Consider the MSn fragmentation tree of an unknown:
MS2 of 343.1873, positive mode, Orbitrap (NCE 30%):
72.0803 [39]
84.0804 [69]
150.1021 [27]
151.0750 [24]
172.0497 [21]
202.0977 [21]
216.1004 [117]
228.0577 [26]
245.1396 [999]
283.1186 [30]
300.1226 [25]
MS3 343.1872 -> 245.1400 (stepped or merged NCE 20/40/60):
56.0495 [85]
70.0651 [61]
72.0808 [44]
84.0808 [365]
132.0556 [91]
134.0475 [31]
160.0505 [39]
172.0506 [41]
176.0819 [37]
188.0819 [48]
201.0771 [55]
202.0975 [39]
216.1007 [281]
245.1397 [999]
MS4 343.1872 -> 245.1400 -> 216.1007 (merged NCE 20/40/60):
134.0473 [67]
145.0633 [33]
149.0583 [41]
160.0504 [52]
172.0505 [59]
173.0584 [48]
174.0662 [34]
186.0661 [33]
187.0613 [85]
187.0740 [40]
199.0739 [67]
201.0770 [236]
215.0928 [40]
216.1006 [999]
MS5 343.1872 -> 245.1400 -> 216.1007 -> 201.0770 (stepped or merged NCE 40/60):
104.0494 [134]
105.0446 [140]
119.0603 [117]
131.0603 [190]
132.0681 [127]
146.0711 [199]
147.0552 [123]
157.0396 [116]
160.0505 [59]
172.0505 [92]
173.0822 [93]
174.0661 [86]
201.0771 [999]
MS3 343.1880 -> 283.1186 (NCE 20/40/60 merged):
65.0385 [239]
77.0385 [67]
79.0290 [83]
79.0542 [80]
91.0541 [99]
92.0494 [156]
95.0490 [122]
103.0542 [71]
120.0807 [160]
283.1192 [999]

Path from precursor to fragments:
C17H23N6O2+ -(C4H6N2O)-> C13H17N4O+ -(C2H5)-> C11H12N4O+ -(CH3)-> C10H9N4O+
C17H23N6O2+ -(C2H8N2)-> C15H15N4O2+
Adduct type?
[M+H]+
Proposed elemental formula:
C17H22N6O2
Output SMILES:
CCc1noc(C(C)N2CCN(c3cccc4[nH]c(=O)[nH]c34)CC2)n1
